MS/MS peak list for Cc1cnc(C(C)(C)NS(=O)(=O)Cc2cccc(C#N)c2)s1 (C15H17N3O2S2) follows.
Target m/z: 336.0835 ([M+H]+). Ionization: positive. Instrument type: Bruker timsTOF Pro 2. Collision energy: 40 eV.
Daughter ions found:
140.0532 ... 100; 73.0106 ... 9
142.0489 ... 5; 100.0216 ... 4
CCS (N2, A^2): 170.6
